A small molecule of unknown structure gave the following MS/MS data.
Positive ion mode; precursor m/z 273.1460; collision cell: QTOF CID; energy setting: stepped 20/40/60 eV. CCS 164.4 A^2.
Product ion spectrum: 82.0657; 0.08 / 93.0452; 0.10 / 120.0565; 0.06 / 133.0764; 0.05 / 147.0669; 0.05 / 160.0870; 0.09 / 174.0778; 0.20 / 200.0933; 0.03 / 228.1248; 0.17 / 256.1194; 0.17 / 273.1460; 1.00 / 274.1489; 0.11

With [M+H]+ as the ion type, we get M = 273.1460 - 1.0073 = 272.1387.
Within 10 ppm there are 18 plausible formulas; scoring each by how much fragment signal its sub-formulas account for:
C13H16N6O +0.6 ppm, 77%
C9H21FN2O6 +1.3 ppm, 33%
C13H24N2S2 +2.3 ppm, 24%
C10H17FN6O2 -3.6 ppm, 13%
C8H22FN4O3P -9.7 ppm, 18%
Anyone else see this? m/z 160.0870 fits C9H10N3+ from C13H16N6O but nothing from C9H21FN2O6.
Of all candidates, C13H16N6O explains the product ions best (+0.6 ppm, RDBE 9).
Peak-by-peak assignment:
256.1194 C13H14N5O+, loss of ammonia (H3N)
228.1248 C12H14N5+, loss of formamide (or NH3 + CO) (CH3NO)
174.0778 C8H8N5+, loss of C5H9NO
160.0870 C9H10N3+, loss of C4H7N3O
147.0669 C7H7N4+, loss of C6H10N2O
133.0764 C8H9N2+, loss of C5H8N4O
120.0565 C6H6N3+, loss of C7H11N3O
93.0452 C5H5N2+, loss of C8H12N4O
82.0657 C5H8N+, loss of C8H9N5O
Pretty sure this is 1-[6-(1H-pyrazol-1-yl)pyrazin-2-yl]piperidine-4-carboxamide, C13H16N6O, SMILES NC(=O)C1CCN(c2cncc(-n3cccn3)n2)CC1.
